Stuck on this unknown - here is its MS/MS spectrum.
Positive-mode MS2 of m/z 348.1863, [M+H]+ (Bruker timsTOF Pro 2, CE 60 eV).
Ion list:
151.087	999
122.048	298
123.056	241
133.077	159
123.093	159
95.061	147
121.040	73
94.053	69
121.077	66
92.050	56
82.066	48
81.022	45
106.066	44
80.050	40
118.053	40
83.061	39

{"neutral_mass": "347.1780", "precursor_ion": "C17H26N5OS+", "fragments": "151.087 C8H11N2O+; 133.077 C8H9N2+; 123.093 C7H11N2+; 123.056 C6H7N2O+; 95.061 C5H7N2+", "formula": "C17H25N5OS", "rdbe": "8", "groups": "amide; aniline nitrogen; pyrazole; thiazole", "smiles": "CCCc1c(C(=O)N2CCCN(c3nc(C)cs3)CC2)cnn1C"}
